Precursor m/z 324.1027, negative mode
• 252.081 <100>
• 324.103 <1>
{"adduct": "[M-H]-", "candidate_formulas": "C14H19N3O4S (+1.1 ppm), C17H16ClN5 (+1.7 ppm), C11H17F6NO3 (-4.0 ppm), C8H19ClF3N5O3 (-8.8 ppm), C17H21ClFNS (+10.0 ppm); 56 CHNOPSFCl formulas within 10 ppm", "formula": "C14H19N3O4S", "precursor_ion": "C14H18N3O4S-", "fragments": "252.081 C11H14N3O2S-", "rdbe": "7", "name": "3-[N-methyl-1-(propan-2-yl)-1H-indazole-5-sulfonamido]propanoic acid", "smiles": "CC(C)n1ncc2cc(S(=O)(=O)N(C)CCC(=O)O)ccc21", "instrument": "Bruker timsTOF Pro 2", "collision_energy": "20 eV", "ccs": "180.7"}
